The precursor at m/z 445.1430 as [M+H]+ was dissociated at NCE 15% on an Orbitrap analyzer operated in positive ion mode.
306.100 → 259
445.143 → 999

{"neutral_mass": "444.1364", "candidate_formulas": "C22H22ClFN4O3 (-1.6 ppm), C14H19F2N10O3P (+2.2 ppm), C21H14F2N10 (-3.1 ppm), C24H26Cl2N2O2 (-3.2 ppm), C24H25ClO6 (+4.0 ppm); 142 CHNOPSFCl formulas within 5 ppm", "formula": "C22H22ClFN4O3", "groups": "amide, imide, tertiary amine, urea, benzene ring, piperidine, aryl fluoride", "smiles": "O=C(CN1CCC2(CC1)NC(=O)N(Cc1ccc(Cl)cc1)C2=O)Nc1ccccc1F"}
